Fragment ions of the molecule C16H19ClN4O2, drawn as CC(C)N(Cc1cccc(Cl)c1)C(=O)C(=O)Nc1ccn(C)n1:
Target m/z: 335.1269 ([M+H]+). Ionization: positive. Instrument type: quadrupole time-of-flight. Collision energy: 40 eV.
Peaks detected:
89.038,4
98.071,4
124.051,25
125.016,100
136.051,7
222.080,4
248.059,6
CCS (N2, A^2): 179.6
